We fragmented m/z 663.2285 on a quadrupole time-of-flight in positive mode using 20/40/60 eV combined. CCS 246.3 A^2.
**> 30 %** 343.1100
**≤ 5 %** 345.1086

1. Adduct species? [2M+Na]+
2. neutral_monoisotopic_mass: 320.1195
3. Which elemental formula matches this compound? C16H20N2O3S
